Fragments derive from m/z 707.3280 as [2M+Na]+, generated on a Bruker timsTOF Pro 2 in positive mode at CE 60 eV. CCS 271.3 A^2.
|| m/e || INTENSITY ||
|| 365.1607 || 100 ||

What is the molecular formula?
C18H22N4O3
